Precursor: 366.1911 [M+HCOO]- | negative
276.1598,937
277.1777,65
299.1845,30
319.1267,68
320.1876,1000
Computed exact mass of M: 321.1940. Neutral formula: C18H27NO4. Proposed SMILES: OCCOc1cc(C(=O)NC2CCCCCCC2)ccc1OC. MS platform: Bruker timsTOF Pro 2. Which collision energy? 20 eV. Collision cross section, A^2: 192.9.
